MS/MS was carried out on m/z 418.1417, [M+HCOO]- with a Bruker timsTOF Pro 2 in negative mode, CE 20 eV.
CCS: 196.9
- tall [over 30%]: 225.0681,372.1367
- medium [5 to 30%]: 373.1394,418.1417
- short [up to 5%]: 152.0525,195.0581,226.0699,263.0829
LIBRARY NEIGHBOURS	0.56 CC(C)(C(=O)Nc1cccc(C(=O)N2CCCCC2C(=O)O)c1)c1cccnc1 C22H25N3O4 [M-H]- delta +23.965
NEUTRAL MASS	373.1438
CANDIDATE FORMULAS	C19H20FN3O4 (-0.8 ppm), C20H21F2N3S (+2.9 ppm), C14H30Cl2N3O2P (-4.7 ppm); 90 CHNOPSFCl formulas within 10 ppm
FORMULA	C19H20FN3O4
FRAGMENTS	372.1367 C19H19FN3O4-, 225.0681 C10H10FN2O3-, 195.0581 C9H8FN2O2-
GROUPS	urea, benzene ring, pyridine, aryl fluoride
SMILES	O=C(NCc1cc(F)cc2c1OCOC2)NC1CCOC1c1ccncc1
